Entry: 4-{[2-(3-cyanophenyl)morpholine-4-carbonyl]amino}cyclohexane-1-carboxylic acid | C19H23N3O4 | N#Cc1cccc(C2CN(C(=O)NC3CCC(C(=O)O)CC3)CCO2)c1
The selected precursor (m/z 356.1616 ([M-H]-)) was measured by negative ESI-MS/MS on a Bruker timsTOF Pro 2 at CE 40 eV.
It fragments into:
strong (>30%): 168.067 [C8H10NO3-] 124.077 [C7H10NO-] 144.046 [C9H6NO-]
medium (5-30%): 157.077 [C10H9N2-] 142.088 [C7H12NO2-] 102.035 [C7H4N-] 125.061 [C7H9O2-] 187.088 [C11H11N2O-] 131.038 [C8H5NO-] 132.046 [C8H6NO-]
weak (<5%): 116.051 [C8H6N-] 155.061 [C10H7N2-]
